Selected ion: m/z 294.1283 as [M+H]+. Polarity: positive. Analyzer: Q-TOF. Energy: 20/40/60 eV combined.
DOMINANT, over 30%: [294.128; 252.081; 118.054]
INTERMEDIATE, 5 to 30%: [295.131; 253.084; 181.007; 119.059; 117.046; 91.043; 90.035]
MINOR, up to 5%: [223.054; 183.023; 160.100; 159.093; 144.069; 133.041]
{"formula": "C14H19N3O2S", "smiles": "CC(C)n1ncc2cc(S(=O)(=O)NC3(C)CC3)ccc21"}
